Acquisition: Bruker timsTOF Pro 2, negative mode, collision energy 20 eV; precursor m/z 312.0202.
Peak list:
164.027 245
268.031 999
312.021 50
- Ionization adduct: [M-H]-
- Calc. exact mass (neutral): 313.0272
- Ion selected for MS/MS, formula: C14H12Cl2NO3-
- Major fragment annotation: 268.031 C13H12Cl2NO-; 164.027 C9H7ClN-
- Deduce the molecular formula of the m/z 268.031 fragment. C13H12Cl2NO-
- Determine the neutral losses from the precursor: CO2 (carbon dioxide) to 268.031
- Based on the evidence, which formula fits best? C14H13Cl2NO3
- Functional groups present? carboxylic acid, amide, benzene ring, aryl chloride
- Enter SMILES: O=C(O)C1(C(=O)N2CCc3cc(Cl)cc(Cl)c3C2)CC1
